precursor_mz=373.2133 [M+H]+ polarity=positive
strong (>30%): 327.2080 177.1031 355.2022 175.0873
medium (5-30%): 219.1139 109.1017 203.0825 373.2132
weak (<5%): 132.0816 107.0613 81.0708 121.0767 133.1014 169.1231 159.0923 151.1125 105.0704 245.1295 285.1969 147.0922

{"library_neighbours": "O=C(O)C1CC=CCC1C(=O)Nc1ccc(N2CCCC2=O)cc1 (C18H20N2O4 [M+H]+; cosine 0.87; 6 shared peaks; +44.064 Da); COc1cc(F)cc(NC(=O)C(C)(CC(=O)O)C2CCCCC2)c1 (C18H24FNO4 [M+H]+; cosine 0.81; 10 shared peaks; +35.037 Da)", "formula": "C21H28N2O4", "precursor_ion": "C21H29N2O4+", "fragments": "355.2022 C21H27N2O3+, 327.2080 C20H27N2O2+, 177.1031 C10H13N2O+", "rdbe": "9", "groups": "carboxylic acid, amide, lactam, benzene ring", "smiles": "CC(CC(=O)O)(C(=O)Nc1ccc(N2CCCC2=O)cc1)C1CCCCC1", "instrument": "Bruker timsTOF Pro 2", "collision_energy": "20/40/60 eV combined", "ccs": "198.6"}
